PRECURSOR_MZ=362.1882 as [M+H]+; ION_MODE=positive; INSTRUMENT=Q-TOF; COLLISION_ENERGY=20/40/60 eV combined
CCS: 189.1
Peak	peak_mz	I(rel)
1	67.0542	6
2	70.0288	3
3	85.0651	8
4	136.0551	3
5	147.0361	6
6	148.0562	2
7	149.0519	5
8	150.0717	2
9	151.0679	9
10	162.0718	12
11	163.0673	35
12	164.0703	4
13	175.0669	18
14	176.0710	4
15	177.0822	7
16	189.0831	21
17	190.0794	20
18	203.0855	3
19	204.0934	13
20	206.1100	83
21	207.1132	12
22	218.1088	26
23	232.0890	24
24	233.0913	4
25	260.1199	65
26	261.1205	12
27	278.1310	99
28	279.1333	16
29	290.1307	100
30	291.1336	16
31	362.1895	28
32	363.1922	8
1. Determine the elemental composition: C19H24FN3O3
2. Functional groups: amide; aniline nitrogen; nitrile; benzene ring; piperazine; aryl fluoride
3. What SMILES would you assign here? N#Cc1c(F)cccc1N1CCN(C(=O)CCOC2CCOCC2)CC1
